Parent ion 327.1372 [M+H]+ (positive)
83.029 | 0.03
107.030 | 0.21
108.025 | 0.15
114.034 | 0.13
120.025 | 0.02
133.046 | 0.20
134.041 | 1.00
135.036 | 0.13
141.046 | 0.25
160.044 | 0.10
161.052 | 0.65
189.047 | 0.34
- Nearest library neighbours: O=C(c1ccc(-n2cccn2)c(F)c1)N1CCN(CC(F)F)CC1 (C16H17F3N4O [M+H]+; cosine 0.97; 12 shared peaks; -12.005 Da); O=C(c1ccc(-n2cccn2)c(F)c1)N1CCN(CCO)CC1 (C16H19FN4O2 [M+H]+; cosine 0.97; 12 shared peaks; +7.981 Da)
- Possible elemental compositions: C23H18O2 (-2.3 ppm), C16H15FN6O (+2.4 ppm), C17H23ClO4 (+4.4 ppm); 53 CHNOPSFCl formulas within 10 ppm
- What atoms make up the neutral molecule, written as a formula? C16H15FN6O
- Identify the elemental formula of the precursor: C16H16FN6O+
- Identify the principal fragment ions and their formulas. 189.047 C10H6FN2O+; 161.052 C9H6FN2+; 134.041 C8H5FN+; 108.025 C6H3FN+; 107.030 C7H4F+
- SMILES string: Cc1nnc2n1CCN(C(=O)c1ccc(-n3cccn3)c(F)c1)C2
- MS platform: Bruker timsTOF Pro 2
- Energy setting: 60 eV
- CCS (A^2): 181.9
